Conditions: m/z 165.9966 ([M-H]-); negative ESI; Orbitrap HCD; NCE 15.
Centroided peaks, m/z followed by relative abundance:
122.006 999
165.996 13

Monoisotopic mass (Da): 167.0041
Possible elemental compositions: C7H5NO2S (-1.3 ppm)
Molecular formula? C7H5NO2S
Exercise: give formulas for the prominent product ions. 122.006 C6H4NS-
Can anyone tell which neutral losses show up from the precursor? CO2 (carbon dioxide) to 122.006
Functional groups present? carboxylic acid; nitrile; thiophene
Annotated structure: N#CCc1ccsc1C(=O)O
